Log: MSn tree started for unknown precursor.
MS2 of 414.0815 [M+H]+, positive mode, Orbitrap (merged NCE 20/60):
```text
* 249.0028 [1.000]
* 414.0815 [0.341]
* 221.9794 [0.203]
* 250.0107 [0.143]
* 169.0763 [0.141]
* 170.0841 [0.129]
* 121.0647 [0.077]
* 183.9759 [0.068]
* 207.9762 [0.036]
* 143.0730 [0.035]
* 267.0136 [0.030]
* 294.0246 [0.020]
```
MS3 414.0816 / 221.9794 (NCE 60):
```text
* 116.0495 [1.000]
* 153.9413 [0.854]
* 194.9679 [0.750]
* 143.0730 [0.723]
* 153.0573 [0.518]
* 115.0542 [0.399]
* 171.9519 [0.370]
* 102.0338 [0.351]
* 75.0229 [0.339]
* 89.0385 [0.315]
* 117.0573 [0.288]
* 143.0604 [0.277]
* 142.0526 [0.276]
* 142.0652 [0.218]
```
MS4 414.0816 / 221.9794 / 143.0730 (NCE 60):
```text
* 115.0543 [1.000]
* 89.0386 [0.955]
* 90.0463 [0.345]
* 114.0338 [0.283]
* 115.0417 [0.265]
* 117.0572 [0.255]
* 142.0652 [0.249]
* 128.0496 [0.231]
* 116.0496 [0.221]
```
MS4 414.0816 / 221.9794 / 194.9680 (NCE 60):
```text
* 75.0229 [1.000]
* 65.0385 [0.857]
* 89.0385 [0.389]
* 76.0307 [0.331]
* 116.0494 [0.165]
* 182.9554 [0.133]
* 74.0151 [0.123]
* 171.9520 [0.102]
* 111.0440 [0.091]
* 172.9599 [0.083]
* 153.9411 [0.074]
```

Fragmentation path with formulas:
C20H21BrN3O2+, minus C11H14NO2 gives C9H7BrN2+, minus CHN gives C8H6BrN+
FORMULA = C20H20BrN3O2
SMILES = O=C(NCCc1ccc(O)cc1)C1CCC2=Nc3ccc(Br)cc3CN21
NAME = (Rac)-NMDAR antagonist 1
